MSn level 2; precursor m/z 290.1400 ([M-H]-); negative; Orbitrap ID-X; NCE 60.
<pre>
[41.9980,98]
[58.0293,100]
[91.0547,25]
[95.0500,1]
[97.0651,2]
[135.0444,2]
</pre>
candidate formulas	C16H21NO4 (+0.7 ppm), C14H23F2NOS (+1.5 ppm), C9H21N7O2S (-1.6 ppm), C9H18F5N5 (-3.3 ppm), C11H22ClN5O2 (+3.7 ppm); 8 CHNOPSFCl formulas within 5 ppm
formula	C16H21NO4
diagnostic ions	41.9980 = cyanate
rdbe	7
smiles	O=C(CC1CCCCO1)NCCc1cccc(C(=O)O)c1
